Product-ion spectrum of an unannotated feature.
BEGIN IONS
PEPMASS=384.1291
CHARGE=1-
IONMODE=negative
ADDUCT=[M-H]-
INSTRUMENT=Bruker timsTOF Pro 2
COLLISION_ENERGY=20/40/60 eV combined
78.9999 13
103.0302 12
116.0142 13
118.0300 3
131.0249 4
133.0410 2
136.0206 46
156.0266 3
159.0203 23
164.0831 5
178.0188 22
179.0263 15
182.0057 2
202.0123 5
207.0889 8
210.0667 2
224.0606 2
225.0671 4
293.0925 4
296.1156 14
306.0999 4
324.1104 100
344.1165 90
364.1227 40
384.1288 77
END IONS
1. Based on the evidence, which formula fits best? C16H18F3N5O3
2. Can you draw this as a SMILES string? COCc1nc2n(n1)CC(NC(=O)c1cccnc1OCC(F)(F)F)CC2
